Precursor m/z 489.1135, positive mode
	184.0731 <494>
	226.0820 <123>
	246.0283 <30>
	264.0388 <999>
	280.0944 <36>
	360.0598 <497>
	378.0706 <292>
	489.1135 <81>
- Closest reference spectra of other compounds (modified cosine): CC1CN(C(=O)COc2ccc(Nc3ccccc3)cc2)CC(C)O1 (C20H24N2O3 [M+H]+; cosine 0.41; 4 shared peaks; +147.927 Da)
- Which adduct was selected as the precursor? [M]+
- Formula: C14H27N4O11P2+
- Fragmentation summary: 378.0706 C10H22NO10P2+, 264.0388 C5H16NO7P2+, 246.0283 C5H14NO6P2+, 226.0820 C9H12N3O4+, 184.0731 C5H15NO4P+
- Enter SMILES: C[N+](C)(C)CCOP(=O)(O)OP(=O)(O)OCC1OC(n2ccc(N)nc2=O)C(O)C1O
- Name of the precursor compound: CDP-choline
- Source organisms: Homo sapiens, Caenorhabditis elegans
- Instrument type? Orbitrap ID-X
- Which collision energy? NCE 20
